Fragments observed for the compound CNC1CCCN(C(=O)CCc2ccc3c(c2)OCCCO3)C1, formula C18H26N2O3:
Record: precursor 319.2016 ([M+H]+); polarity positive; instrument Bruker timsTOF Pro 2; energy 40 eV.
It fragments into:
high [30-100%] at m/z 84.081, 163.076.
mid [5-30%] at m/z 135.045.
low [0-5%] at m/z 288.160, 205.087.
